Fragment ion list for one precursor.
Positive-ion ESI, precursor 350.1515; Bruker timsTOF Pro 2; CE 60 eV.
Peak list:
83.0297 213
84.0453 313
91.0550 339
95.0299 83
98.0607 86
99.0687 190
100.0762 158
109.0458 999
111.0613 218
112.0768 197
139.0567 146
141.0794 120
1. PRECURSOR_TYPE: [M+H]+
2. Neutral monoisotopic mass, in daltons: 349.1438
3. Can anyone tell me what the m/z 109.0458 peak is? C7H6F+
4. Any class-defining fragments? 109.0458 = fluorobenzyl; 100.0762 = methylene-morpholinium
5. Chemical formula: C17H20FN3O4
6. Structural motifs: amide, benzene ring, morpholine, aryl fluoride
7. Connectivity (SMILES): Cc1ccc(F)c(OCC(=O)N2CCOC(C)C2c2nc(C)no2)c1
